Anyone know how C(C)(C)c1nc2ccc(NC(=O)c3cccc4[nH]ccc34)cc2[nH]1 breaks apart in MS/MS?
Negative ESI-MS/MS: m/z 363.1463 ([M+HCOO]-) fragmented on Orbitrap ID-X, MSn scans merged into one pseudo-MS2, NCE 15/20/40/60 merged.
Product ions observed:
质荷比;相对强度;归属
116.050;58;C8H6N-
131.049;11;C7H5N3-
158.072;12;C9H8N3-
159.080;10;C9H9N3-
173.096;11;C10H11N3-
174.103;100;C10H12N3-
200.083;32;C11H10N3O-
317.141;90;C19H17N4O-
